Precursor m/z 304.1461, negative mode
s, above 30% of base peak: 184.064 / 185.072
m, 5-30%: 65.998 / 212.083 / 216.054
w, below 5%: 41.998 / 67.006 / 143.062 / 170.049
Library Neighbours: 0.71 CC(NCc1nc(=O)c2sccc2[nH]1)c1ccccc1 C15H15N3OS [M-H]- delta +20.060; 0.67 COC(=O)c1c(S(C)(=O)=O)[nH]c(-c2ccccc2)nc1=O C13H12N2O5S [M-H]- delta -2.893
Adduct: [M-H]-
Formula: C19H19N3O
Diagnostic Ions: 41.998 = cyanate
Smiles: CN(Cc1ccccc1)Cc1cc(=O)nc(-c2ccccc2)[nH]1
Instrument: Orbitrap ID-X
Collision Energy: NCE 60
